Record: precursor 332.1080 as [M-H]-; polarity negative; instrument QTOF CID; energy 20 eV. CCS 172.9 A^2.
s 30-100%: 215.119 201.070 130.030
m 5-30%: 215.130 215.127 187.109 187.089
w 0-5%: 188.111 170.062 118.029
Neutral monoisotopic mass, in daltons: 333.1147. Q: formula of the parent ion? C16H18N3O3S-. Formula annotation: C16H19N3O3S. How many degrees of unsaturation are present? 9. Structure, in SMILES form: N#CCCN(CC1CCC1)S(=O)(=O)Cc1noc2ccccc12.
